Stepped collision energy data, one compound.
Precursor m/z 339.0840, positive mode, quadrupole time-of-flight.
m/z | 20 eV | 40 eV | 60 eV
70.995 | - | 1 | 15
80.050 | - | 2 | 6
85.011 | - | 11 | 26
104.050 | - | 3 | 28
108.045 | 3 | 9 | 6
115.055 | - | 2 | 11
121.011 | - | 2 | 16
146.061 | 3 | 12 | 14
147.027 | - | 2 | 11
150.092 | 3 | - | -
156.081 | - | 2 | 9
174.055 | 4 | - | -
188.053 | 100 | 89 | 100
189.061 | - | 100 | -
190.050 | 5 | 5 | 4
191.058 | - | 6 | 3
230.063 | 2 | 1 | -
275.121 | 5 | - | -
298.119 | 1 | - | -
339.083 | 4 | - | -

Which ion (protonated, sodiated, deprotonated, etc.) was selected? [M+H]+
Fragment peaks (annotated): 189.061 C11H11NS+, 188.053 C11H10NS+
MolecularFormula: C15H18N2O3S2
Write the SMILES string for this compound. C(=O)(CS(=O)(=O)Cc1sc(-c2ccccc2)nc1C)N(C)C
